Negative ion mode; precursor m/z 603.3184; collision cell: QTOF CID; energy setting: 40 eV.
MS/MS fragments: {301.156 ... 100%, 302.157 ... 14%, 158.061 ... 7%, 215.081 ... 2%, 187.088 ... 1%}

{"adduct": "[2M-H]-", "formula": "C17H22N2O3", "smiles": "Cc1c(C(=O)NCC(C)(O)C(C)C)c2ccccc2[nH]c1=O", "name": "N-(2-hydroxy-2,3-dimethylbutyl)-3-methyl-2-oxo-1,2-dihydroquinoline-4-carboxamide"}
